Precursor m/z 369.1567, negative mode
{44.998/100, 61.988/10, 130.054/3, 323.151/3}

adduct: [M+HCOO]-
formula: C18H20N4O2
fragments: 323.151 C18H19N4O2-, 130.054 C8H6N2-
groups: methoxy; urea; benzene ring; pyridine; indole
smiles: COCCn1cc(NC(=O)NCc2ccccn2)c2ccccc21
instrument: Orbitrap ID-X
collision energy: NCE 15/20/60 merged
